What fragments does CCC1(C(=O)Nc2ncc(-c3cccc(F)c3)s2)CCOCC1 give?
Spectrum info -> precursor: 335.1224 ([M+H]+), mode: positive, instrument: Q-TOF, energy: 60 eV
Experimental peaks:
[67.0546, 393], [69.0703, 573], [71.0494, 237], [77.0395, 112], [83.0859, 287], [93.0707, 242],
[95.0861, 887], [109.0453, 999], [113.0961, 88], [153.0172, 414], [168.0287, 107], [195.0398, 424]
Collision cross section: 179.4
